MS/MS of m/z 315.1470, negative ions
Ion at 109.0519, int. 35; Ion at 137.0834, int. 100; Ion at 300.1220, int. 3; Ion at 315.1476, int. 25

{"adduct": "[M-H]-", "candidate_formulas": "C16H20N4O3 (+2.3 ppm), C12H25FO8 (+2.9 ppm), C9H25N4O6P (+9.8 ppm); 36 CHNOPSFCl formulas within 10 ppm", "formula": "C16H20N4O3", "precursor_ion": "C16H19N4O3-", "fragments": "300.1220 C15H16N4O3-, 137.0834 C6H9N4-, 109.0519 C4H5N4-", "smiles": "COc1ccc(CC(=O)NC2(c3nnc[nH]3)CCC2)cc1OC", "instrument": "Bruker timsTOF Pro 2", "collision_energy": "stepped 20/40/60 eV", "ccs": "184.1"}
